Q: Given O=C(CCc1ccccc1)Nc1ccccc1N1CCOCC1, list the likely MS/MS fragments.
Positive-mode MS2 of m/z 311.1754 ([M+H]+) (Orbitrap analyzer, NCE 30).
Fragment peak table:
91.0540:52[C7H7+] 105.0696:925[C8H9+] 133.0645:46[C9H9O+] 177.1022:41[C10H13N2O+] 179.1177:999[C10H15N2O+] 188.0942:322[C11H12N2O+] 293.1648:137[C19H21N2O+] 311.1752:597[C19H23N2O2+]
